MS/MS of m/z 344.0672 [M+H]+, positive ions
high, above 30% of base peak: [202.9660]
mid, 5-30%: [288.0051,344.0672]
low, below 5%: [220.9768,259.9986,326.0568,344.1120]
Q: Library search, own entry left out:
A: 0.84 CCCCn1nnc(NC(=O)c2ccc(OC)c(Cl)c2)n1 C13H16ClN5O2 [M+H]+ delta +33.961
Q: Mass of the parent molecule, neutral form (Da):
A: 343.0603
Q: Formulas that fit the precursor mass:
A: C13H15Cl2N5O2 (-1.0 ppm), C22H8F3N (-2.8 ppm), C10H19FN3O3PS2 (+2.8 ppm), C15H13F3NO3P (+4.1 ppm), C13H11F2N3O6 (-4.9 ppm); 48 CHNOPSFCl formulas within 5 ppm
Q: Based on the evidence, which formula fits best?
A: C13H15Cl2N5O2
Q: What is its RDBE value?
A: 8
Q: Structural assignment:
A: CCCCn1nnc(NC(=O)c2cc(Cl)cc(Cl)c2OC)n1
Q: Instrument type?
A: Orbitrap ID-X
Q: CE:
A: NCE 20
